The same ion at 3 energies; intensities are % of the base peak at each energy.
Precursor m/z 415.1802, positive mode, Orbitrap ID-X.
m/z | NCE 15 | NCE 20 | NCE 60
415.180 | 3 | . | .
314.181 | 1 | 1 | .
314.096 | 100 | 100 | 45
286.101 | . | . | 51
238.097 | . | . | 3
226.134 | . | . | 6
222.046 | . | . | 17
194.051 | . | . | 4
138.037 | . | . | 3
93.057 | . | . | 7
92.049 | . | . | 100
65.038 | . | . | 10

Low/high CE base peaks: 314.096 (C16H16N3O2S+) / 92.049 (C6H6N+).
ADDUCT: [M+H]+
FRAGMENTS: 314.096 C16H16N3O2S+; 286.101 C15H16N3OS+; 222.046 C10H10N2O2S+; 92.049 C6H6N+; 65.038 C5H5+
FORMULA: C21H26N4O3S
SMILES: O=C(CSc1nc(=O)n(Cc2ccncc2)c2c1CCCC2)NCC1CCCO1
